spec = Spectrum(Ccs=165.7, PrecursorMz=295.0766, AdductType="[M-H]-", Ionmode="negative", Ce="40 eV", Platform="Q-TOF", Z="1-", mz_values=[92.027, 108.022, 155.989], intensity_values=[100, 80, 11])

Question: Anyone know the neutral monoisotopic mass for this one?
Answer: 296.0831
Question: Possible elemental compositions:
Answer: C13H16N2O4S (+2.7 ppm), C10H14F6O3 (-2.8 ppm), C15H14F2O4 (-7.2 ppm); 47 CHNOPSFCl formulas within 10 ppm
Question: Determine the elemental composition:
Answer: C13H16N2O4S
Question: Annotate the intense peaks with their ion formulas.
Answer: 92.027 C6H4O-
Question: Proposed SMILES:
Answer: CC(C)c1noc(C(C)S(=O)(=O)c2ccc(O)cc2)n1
